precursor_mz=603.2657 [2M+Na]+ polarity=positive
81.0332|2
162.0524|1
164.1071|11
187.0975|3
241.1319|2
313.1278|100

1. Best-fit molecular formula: C14H18N4O3
2. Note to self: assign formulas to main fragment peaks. 313.1278 C14H18N4NaO3+, 164.1071 C10H14NO+
3. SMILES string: COC(=O)c1cn(C2CCN(Cc3ccco3)CC2)nn1
4. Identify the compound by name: methyl 1-{1-[(furan-2-yl)methyl]piperidin-4-yl}-1H-1,2,3-triazole-4-carboxylate
5. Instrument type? Bruker timsTOF Pro 2
6. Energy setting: 40 eV
7. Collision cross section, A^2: 264.4
